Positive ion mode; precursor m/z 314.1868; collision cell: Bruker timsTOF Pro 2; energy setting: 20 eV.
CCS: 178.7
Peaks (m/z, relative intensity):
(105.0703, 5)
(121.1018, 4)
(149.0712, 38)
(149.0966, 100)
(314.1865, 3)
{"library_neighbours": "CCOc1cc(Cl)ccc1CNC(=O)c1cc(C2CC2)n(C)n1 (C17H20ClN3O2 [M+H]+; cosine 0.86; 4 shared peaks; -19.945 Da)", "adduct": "[M+H]+", "neutral_mass": "313.1790", "candidate_formulas": "C10H25ClFN7O (+0.7 ppm), C18H23N3O2 (+1.6 ppm), C16H28NO3P (-3.7 ppm), C13H24ClN7 (+4.3 ppm), C11H20FN9O (+6.5 ppm); 26 CHNOPSFCl formulas within 10 ppm", "formula": "C18H23N3O2", "fragments": "149.0966 C10H13O+, 149.0712 C8H9N2O+, 121.1018 C9H13+, 105.0703 C8H9+", "groups": "amide; benzene ring; pyrazole", "smiles": "CCOc1cc(C)ccc1CNC(=O)c1cnn2c1CCCC2", "name": "N-[(2-ethoxy-4-methylphenyl)methyl]-4H,5H,6H,7H-pyrazolo[1,5-a]pyridine-3-carboxamide"}
